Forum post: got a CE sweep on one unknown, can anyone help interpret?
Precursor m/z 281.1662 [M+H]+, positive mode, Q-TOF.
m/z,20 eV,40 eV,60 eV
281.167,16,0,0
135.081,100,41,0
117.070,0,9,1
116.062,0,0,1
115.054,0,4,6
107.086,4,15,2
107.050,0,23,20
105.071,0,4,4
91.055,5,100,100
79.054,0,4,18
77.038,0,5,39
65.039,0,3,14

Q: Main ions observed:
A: 107.050 C7H7O+, 91.055 C7H7+, 79.054 C6H7+, 77.038 C6H5+, 65.039 C5H5+
Q: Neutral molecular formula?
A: C15H21FN2O2
Q: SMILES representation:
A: CCOc1ccccc1CN(C)C(=O)C1(F)CCNC1
